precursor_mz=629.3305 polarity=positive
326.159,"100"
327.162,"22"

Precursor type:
[2M+Na]+
exact_mass_neutral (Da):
303.1695
Formula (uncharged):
C15H21N5O2
Formula, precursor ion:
C30H42N10NaO4+
Top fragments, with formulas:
326.159 C15H21N5NaO2+
Instrument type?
Bruker timsTOF Pro 2
CE:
20/40/60 eV combined
CCS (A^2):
245.6
